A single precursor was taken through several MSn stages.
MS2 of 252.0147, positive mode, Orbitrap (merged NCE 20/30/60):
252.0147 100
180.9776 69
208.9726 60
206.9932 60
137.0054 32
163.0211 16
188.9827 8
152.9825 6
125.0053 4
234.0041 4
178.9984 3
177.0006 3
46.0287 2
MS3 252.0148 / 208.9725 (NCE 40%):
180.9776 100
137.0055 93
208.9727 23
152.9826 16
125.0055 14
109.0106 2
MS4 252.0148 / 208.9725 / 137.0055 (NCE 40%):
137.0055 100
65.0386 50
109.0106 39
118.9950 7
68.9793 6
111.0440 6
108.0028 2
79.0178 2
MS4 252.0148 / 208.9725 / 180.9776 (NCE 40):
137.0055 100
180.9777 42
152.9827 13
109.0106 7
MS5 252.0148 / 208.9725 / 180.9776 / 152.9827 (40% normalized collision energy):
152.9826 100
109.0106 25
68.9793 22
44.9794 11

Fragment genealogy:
C11H10NO2S2+, minus C2H5N gives C9H5O2S2+, minus CO gives C8H5OS2+, minus CO gives C7H5S2+
adduct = [M+H]+
formula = C11H9NO2S2
smiles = O=C1NCCSc2c1sc1ccc(O)cc21
name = kb NB 142-70
